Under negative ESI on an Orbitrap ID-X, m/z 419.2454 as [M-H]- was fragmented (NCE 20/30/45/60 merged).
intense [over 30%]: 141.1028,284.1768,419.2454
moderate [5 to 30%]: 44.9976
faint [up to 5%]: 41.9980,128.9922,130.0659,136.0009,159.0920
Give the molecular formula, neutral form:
C25H32N4O2
Molecular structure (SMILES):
Cc1[nH]c(C(=O)N2CCC(CC(=O)NCCc3c[nH]c4ccccc34)CC2)c(C)c1C
